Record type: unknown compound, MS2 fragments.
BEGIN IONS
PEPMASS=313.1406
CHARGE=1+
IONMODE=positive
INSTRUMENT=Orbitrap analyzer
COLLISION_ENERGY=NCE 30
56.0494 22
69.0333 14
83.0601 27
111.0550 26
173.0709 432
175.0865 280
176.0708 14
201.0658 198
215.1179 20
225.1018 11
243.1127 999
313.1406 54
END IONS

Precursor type [M+H]+; M(neutral) = 313.1406 - 1.0073 = 312.1333 Da.
Even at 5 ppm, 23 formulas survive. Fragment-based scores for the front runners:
C15H16N6O2 -0.5 ppm, 100%
C12H20ClF3N4 +1.5 ppm, 97%
C10H17ClN10 +2.3 ppm, 97%
C10H17ClN10 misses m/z 69.0333; C15H16N6O2 gets it as C4H5O+.
Formula C15H16N6O2 matches the most product ion signal (-0.5 ppm, 11 rings plus double bonds).
What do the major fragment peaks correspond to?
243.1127 C14H15N2O2+, loss of CH2N4
201.0658 C11H9N2O2+, loss of C4H8N4
175.0865 C10H11N2O+, loss of C5H6N4O
173.0709 C10H9N2O+, loss of C5H8N4O
For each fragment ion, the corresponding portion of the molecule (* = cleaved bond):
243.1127 *CCCC(=O)Nc1ccc2c(C)cc(=O)[nH]c2c1
201.0658 *C(=O)Nc1ccc2c(C)cc(=O)[nH]c2c1
175.0865 *Nc1ccc2c(C)cc(=O)[nH]c2c1
173.0709 *Nc1ccc2c(C)cc(=O)[nH]c2c1
Compound: O=c1cc(C)c2ccc(NC(=O)CCCn3cnnn3)cc2[nH]1; Formula: C15H16N6O2
A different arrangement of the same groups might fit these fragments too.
